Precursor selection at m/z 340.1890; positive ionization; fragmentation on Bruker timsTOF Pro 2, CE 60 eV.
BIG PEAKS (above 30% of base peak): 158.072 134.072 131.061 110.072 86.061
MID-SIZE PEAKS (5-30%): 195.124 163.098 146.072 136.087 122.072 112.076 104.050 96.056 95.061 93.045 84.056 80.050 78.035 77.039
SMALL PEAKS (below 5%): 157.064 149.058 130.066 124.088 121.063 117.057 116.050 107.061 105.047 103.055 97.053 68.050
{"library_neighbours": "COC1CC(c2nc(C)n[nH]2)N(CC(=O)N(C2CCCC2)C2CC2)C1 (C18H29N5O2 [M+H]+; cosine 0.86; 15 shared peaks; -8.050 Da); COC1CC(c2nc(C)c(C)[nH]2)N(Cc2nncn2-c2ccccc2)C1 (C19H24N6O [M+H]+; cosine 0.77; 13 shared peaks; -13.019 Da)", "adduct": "[M+H]+", "formula": "C17H21N7O", "precursor_ion": "C17H22N7O+", "groups": "methoxy, tertiary amine, benzene ring, pyrrolidine", "smiles": "COC1CC(c2nc(C)n[nH]2)N(Cc2ncnn2-c2ccccc2)C1"}
